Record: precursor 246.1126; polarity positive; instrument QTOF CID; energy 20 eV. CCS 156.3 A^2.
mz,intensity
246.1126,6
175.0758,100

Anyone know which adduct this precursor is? [M+H-NH3]+. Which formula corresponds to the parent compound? C14H18N2O3. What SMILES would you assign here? CN(CC(N)=O)C(=O)c1cc2c(cc1O)CCCC2. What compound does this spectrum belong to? 2-[1-(3-hydroxy-5,6,7,8-tetrahydronaphthalen-2-yl)-N-methylformamido]acetamide.
